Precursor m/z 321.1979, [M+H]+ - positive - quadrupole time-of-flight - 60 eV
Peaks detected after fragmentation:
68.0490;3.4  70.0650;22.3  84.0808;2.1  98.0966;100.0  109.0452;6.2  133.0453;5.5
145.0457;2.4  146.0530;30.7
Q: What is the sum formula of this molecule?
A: C18H25FN2O2
Q: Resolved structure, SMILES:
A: CCN(CC(=O)NCC1CCOC1c1ccc(F)cc1)C1CC1
